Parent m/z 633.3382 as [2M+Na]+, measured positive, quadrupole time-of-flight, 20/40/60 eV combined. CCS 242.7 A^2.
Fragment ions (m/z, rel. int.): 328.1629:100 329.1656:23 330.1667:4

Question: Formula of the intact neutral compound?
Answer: C16H23N3O3
Question: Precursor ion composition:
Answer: C32H46N6NaO6+
Question: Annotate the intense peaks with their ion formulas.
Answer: 328.1629 C16H23N3NaO3+
